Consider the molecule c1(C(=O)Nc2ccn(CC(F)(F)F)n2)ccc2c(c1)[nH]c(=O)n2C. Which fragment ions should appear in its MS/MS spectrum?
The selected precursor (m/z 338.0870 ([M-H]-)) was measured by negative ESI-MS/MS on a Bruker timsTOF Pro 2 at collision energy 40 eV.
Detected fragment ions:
- over 30%: 318.082 [C14H10F2N5O2-]; 147.057; 132.033
- 5 to 30%: 298.076 [C14H9FN5O2-]; 278.069 [C14H8N5O2-]; 254.068 [C12H8N5O2-]; 190.063 [C9H8N3O2-]; 146.049
- up to 5%: 303.058 [C13H7F2N5O2-]; 250.070; 223.063; 212.068; 175.039; 172.052 [C9H6N3O-]; 170.017 [C6H2F2N3O-]; 124.033
Ion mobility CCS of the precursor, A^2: 181.3
